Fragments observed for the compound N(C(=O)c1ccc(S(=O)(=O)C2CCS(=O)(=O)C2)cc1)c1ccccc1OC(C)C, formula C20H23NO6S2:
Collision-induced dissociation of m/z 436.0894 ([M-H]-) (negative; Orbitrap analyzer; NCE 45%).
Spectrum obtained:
LESS ABUNDANT	182.9780 [C4H7O4S2-] 210.0547 [C13H8NO2-] 139.9928 [C6H4O2S-] 63.9617 [O2S-] 141.0006 [C6H5O2S-] 93.0337 [C6H5O-] 228.0653 90.9851 [C2H3O2S-] 119.0163 [C4H7O2S-] 212.0705 [C13H10NO2-] 211.0625 259.0088 [C10H11O4S2-] 184.0752 [C12H10NO-] 195.0471 [C10H11O2S-] 276.0322 [C13H10NO4S-]
ABUNDANT	134.0238 [C7H4NO2-] 274.0167 [C13H8NO4S-]
